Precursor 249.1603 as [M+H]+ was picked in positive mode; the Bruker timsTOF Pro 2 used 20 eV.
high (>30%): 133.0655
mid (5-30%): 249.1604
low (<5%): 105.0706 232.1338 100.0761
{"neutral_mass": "248.1525", "precursor_ion": "C14H21N2O2+", "fragments": "133.0655 C9H9O+; 105.0706 C8H9+", "formula": "C14H20N2O2", "rdbe": "6", "name": "1-[4-(2,5-dimethylbenzoyl)morpholin-2-yl]methanamine", "smiles": "Cc1ccc(C)c(C(=O)N2CCOC(CN)C2)c1"}
